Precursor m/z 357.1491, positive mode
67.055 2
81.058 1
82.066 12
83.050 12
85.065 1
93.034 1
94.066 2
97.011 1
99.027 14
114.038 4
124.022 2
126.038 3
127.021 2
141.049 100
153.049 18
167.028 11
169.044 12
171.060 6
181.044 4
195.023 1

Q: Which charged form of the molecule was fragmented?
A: [M+H]+
Q: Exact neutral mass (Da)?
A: 356.1406
Q: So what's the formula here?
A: C16H24N2O5S
Q: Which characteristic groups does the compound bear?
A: ester, amide, methoxy, thiazole
Q: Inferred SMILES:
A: COC(=O)c1nc(NC(=O)CCOC2CCOCC2)sc1C(C)C
Q: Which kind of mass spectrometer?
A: Bruker timsTOF Pro 2
Q: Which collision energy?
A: 60 eV
Q: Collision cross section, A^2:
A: 182.0
